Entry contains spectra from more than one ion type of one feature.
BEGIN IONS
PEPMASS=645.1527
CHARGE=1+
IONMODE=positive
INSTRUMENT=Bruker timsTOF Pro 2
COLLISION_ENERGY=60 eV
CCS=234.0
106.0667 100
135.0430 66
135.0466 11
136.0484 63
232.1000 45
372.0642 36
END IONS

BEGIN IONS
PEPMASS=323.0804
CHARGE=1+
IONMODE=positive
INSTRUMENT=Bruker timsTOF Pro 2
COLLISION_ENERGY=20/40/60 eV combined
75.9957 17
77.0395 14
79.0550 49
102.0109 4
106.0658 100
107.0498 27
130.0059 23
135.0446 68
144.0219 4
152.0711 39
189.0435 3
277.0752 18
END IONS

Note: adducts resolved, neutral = 322.0727 from 645.1527 as [2M+H]+, 322.0731 from 323.0804 as [M+H]+.
What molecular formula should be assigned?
C15H15ClN2O4
Which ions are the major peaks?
from the [M+H]+ precursor, 152.0711 C8H10NO2+, 135.0446 C8H7O2+, 107.0498 C7H7O+, 106.0658 C7H8N+, 79.0550 C6H7+
Identified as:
(2S)-2-[3-(5-chloro-3-methyl-1,2-oxazol-4-yl)propanamido]-2-phenylacetic acid
Assigned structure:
n1oc(Cl)c(CCC(=O)NC(C(=O)O)c2ccccc2)c1C
